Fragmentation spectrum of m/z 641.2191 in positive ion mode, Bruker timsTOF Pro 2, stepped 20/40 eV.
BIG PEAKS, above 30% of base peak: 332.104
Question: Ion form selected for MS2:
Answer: [2M+Na]+
Question: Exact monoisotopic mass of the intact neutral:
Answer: 309.1147
Question: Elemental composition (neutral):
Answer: C14H19N3O3S
Question: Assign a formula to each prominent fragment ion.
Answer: 332.104 C14H19N3NaO3S+
